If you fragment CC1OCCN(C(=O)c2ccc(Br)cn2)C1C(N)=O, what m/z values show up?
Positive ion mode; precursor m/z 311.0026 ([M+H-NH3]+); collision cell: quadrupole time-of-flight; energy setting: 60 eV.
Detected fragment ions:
75.011:4[C5HN+] 76.018:29[C5H2N+] 84.045:10[C4H6NO+] 99.068:6[C5H9NO+] 105.930:3 128.934:3 155.945:100[C5H3BrN+]
